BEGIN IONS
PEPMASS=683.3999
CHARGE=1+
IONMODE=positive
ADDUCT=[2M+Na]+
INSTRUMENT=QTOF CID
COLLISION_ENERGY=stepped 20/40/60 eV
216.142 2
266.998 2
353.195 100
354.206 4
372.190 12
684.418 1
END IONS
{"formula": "C18H26N4O2", "fragments": "353.195 C18H26N4NaO2+"}
